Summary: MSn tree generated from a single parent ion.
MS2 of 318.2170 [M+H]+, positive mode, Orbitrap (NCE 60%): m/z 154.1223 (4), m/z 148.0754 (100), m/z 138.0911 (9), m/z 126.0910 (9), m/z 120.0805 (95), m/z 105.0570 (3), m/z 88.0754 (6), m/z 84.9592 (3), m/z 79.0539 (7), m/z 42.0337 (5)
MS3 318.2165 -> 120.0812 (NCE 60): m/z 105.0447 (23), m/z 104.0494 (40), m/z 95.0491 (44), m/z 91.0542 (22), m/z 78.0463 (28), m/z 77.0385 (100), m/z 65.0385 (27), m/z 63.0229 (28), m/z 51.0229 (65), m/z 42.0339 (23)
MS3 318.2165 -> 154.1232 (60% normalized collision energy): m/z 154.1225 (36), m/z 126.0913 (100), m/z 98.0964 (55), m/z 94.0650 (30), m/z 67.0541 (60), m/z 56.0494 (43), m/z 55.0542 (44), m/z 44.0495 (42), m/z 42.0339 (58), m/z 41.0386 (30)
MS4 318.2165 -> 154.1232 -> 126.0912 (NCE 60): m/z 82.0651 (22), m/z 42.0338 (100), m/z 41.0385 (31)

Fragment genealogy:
C18H28N3O2+ -(C10H18N2O2)-> C8H10N+
C18H28N3O2+ -(C9H12N2O)-> C9H16NO+ -(C2H4)-> C7H12NO+
1. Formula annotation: C18H27N3O2
2. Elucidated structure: CN(C)c1cccc(C(=O)NCC2(N3CCOCC3)CCC2)c1
